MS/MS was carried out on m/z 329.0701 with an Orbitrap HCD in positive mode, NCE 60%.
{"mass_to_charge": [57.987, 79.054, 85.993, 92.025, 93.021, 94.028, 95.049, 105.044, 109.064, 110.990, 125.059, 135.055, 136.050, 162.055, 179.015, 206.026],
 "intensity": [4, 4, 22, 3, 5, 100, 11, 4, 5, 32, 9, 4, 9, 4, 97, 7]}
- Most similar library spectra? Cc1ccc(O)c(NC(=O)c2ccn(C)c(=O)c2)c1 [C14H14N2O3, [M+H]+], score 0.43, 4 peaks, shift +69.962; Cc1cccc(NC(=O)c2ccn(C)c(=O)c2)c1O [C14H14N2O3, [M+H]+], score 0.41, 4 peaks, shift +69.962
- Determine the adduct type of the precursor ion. [M+H]+
- Which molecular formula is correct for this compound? C15H12N4O3S
- Proposed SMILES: COc1cccc(OCc2nn3c(-c4ccco4)nnc3s2)c1
